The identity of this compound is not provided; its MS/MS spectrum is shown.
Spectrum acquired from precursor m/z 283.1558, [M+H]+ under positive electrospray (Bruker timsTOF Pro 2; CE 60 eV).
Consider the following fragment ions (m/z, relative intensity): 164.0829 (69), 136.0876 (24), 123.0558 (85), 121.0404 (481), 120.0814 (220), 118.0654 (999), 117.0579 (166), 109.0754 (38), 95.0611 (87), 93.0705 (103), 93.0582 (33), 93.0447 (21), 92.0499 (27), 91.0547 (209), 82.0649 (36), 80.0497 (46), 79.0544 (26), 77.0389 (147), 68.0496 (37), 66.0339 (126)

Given [M+H]+, one obtains M = 283.1558 - 1.0073 = 282.1485 Da.
Within 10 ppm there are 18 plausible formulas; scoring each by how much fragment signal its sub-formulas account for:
C16H18N4O +1.6 ppm, 99%
C13H19FN4O2 -2.4 ppm, 99%
C14H23N2O2P -4.2 ppm, 96%
C15H23ClN2O -4.8 ppm, 96%
C9H15FN10 +7.1 ppm, 77%
Rather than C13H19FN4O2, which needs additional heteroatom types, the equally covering C16H18N4O is selected (+1.6 ppm, RDBE 10).
Proposed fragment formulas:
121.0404 C6H5N2O+, loss of C10H14N2
120.0814 C8H10N+, loss of C8H9N3O
118.0654 C8H8N+, loss of C8H11N3O
117.0579 C8H7N+, loss of C8H12N3O
93.0705 C7H9+, loss of C9H10N4O
91.0547 C7H7+, loss of C9H12N4O; benzyl/tropylium
77.0389 C6H5+, loss of C10H14N4O; phenyl
What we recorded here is 2-{5-methyl-1H,4H,5H,6H,7H-pyrazolo[4,3-c]pyridine-3-carbonyl}-2,3-dihydro-1H-isoindole, with formula C16H18N4O and SMILES CN1CCc2[nH]nc(C(=O)N3Cc4ccccc4C3)c2C1.
